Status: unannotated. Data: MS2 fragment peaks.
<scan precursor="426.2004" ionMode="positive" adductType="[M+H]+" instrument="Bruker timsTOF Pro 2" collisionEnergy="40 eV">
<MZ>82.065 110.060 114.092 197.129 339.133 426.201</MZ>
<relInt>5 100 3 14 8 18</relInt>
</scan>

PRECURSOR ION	C21H27F3N3O3+
FRAGMENTS	339.133 C17H18F3N2O2+; 110.060 C6H8NO+; 82.065 C5H8N+
FORMULA	C21H26F3N3O3
RDBE	9
SMILES	O=C1CC(NC(=O)C2(c3cccc(C(F)(F)F)c3)CC2)CN1CCN1CCOCC1
NAME	N-{1-[2-(morpholin-4-yl)ethyl]-5-oxopyrrolidin-3-yl}-1-[3-(trifluoromethyl)phenyl]cyclopropane-1-carboxamide
